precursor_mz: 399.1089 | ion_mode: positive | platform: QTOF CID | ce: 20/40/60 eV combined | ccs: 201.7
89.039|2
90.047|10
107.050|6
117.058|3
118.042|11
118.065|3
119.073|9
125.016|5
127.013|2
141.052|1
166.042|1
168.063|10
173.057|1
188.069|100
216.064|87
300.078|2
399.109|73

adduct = [M+H]+
formula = C19H18ClF3N2O2
smiles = c1cc(Cl)ccc1CC(=O)N(C)Cc1ccc(C(=O)NCC(F)(F)F)cc1
